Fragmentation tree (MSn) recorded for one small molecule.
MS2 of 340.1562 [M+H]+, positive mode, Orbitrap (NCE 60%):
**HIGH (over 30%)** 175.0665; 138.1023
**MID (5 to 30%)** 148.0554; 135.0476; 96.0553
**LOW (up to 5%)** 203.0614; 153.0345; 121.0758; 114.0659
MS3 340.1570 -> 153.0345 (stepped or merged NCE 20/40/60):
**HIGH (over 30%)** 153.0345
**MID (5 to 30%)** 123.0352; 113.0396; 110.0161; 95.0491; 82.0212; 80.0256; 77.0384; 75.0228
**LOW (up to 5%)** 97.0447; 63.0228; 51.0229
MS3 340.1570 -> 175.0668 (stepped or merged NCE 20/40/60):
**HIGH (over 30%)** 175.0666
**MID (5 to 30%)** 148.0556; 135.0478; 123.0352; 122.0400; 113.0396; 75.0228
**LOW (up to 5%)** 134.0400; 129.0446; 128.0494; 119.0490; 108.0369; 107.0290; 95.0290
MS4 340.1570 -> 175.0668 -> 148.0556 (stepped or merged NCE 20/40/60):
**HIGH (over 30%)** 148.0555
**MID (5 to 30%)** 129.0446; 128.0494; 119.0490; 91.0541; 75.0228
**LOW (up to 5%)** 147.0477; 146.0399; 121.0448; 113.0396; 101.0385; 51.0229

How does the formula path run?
C18H19FN5O+ -(C8H11N3O)-> C10H8FN2+ -(CHN)-> C9H7FN+
formula: C18H18FN5O
smiles: O=C(Cc1ccn(-c2ccc(F)cc2)n1)Nc1cc2n(n1)CCCC2
